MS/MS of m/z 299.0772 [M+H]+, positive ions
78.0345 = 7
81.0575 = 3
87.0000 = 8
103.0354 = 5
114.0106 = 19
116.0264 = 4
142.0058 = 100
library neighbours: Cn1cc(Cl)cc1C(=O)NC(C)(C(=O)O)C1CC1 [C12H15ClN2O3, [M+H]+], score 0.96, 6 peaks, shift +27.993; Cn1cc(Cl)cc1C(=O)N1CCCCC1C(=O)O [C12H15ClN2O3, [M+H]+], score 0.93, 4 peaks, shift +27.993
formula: C11H14ClF3N2O2
fragments: 142.0058 C6H5ClNO+; 116.0264 C5H7ClN+; 114.0106 C5H5ClN+; 103.0354 C5H5F2+
smiles: CCC(NC(=O)c1cc(Cl)cn1C)C(O)C(F)(F)F
instrument: Bruker timsTOF Pro 2
collision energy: 40 eV
ccs: 159.9
